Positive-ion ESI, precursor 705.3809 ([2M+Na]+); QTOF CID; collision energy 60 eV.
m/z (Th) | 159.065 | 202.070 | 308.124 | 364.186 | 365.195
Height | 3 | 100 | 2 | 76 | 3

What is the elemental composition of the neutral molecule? C17H23N7O. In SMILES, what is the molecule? n1(C2CC2)ccnc1C1N(C(=O)c2nc3n(n2)CCCN3)CC1(C)C.
